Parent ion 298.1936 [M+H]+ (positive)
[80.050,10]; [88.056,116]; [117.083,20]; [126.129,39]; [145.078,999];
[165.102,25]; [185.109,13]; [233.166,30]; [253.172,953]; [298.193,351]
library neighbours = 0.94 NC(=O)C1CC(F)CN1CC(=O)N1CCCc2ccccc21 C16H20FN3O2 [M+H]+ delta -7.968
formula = C15H24FN3O2
fragments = 253.172 C14H22FN2O+, 145.078 C6H10FN2O+, 88.056 C4H7FN+
rdbe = 5
groups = amide, tertiary amine, pyrrolidine
smiles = C1CCC(N(C(=O)CN2CC(F)CC2C(N)=O)C2CC2)C1
name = (2S,4R)-1-{[cyclopentyl(cyclopropyl)carbamoyl]methyl}-4-fluoropyrrolidine-2-carboxamide
instrument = Bruker timsTOF Pro 2
collision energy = 20 eV
ccs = 173.4
